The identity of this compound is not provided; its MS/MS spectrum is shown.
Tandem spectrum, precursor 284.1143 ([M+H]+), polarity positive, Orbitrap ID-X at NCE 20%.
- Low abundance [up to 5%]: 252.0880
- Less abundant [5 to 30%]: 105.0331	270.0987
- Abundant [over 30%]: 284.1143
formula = C14H13N5O2
groups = methoxy, benzene ring, pyrimidine
smiles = COCc1ncc(-c2noc(-c3ccccc3)n2)c(N)n1
